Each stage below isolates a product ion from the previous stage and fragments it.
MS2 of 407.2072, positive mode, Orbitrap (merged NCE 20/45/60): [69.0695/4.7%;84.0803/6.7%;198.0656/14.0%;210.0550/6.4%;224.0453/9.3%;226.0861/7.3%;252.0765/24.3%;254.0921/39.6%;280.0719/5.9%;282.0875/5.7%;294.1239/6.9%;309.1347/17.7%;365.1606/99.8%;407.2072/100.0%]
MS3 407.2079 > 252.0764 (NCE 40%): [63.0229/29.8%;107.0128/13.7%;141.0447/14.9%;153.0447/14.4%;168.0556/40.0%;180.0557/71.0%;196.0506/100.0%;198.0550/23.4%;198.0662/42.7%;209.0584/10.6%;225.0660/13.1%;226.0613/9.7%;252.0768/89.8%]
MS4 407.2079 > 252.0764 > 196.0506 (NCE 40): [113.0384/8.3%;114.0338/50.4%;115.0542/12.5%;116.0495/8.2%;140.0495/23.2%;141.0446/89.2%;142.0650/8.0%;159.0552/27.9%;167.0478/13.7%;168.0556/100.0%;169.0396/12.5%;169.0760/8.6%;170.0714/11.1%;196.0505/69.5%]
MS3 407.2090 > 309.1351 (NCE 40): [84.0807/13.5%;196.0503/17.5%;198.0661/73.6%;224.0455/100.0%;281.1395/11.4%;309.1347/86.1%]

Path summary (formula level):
C23H27N4O3+ -(C9H17NO)-> C14H10N3O2+ -(C3H4O)-> C11H6N3O+
C23H27N4O3+ -(C6H10O)-> C17H17N4O2+
1. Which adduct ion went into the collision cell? [M+H]+
2. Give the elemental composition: C23H26N4O3
3. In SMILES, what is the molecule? CC1CCN(C(=O)c2cc(-c3ccc4c(c3)OCCO4)nc3c2cnn3C(C)C)C1
